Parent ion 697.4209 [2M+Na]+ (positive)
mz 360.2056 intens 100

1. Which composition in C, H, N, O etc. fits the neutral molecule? C21H27N3O
2. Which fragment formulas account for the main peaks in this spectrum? 360.2056 C21H27N3NaO+
3. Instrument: Bruker timsTOF Pro 2
4. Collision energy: 40 eV
5. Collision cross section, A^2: 260.7
